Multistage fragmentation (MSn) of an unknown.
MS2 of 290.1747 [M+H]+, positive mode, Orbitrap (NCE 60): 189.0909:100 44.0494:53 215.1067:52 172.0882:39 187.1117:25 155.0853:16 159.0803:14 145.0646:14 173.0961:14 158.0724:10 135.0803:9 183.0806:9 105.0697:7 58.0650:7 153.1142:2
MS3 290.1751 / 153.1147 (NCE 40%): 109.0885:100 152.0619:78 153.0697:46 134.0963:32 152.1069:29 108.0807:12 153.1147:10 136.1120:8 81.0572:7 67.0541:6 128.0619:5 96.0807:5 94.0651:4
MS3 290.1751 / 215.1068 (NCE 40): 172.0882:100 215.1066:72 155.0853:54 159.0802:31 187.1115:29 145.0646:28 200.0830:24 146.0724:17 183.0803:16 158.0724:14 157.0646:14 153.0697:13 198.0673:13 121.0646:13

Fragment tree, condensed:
C17H24NO3+, minus C8H9O2 gives C9H15NO+
C17H24NO3+, minus C3H9NO gives C14H15O2+
Top-ranked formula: C17H23NO3. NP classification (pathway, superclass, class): Alkaloids; Tyrosine alkaloids. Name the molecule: Lycoramine. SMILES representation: COc1ccc2c3c1OC1CC(O)CCC31CCN(C)C2. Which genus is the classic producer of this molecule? Lycoris.
